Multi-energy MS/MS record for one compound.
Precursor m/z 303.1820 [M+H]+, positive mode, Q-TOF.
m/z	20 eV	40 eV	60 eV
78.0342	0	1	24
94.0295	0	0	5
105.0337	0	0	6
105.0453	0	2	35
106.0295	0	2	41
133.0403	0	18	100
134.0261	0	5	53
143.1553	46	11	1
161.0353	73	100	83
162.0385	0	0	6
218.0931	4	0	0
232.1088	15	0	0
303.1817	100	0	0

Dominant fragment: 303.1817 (C16H23N4O2+) at low energy, 133.0403 (C7H5N2O+) at high energy.
Q: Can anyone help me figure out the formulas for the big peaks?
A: 232.1088 C12H14N3O2+; 161.0353 C8H5N2O2+; 143.1553 C8H19N2+; 133.0403 C7H5N2O+; 105.0453 C6H5N2+; 78.0342 C5H4N+
Q: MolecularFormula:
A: C16H22N4O2
Q: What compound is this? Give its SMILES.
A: CCC1CN(C)CCCN1C(=O)c1cc(-c2ccoc2)n[nH]1
